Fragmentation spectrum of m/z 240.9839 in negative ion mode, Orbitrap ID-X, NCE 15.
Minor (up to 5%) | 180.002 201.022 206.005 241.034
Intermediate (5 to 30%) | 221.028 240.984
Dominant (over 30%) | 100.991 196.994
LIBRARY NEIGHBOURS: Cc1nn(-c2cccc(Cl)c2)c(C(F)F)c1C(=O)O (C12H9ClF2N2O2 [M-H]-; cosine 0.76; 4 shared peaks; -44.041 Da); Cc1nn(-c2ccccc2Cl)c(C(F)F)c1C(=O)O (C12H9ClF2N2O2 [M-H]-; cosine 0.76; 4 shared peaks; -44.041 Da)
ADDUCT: [M-H]-
NEUTRAL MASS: 241.9917
FORMULA: C9H7ClN2O2S
FRAGMENTS: 196.994 C8H6ClN2S-, 100.991 C3H2ClN2-
